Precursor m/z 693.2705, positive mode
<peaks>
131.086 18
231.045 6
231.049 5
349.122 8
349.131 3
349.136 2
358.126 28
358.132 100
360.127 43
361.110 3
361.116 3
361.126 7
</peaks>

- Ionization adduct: [2M+Na]+
- Neutral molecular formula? C17H22ClN3O2
- Assigned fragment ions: 131.086 C10H11+
- Structure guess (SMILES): CC1CC1C(NC(=O)CN1CCCNC1=O)c1ccc(Cl)cc1
- Instrument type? Bruker timsTOF Pro 2
- Which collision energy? 40 eV
- Collision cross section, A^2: 257.7
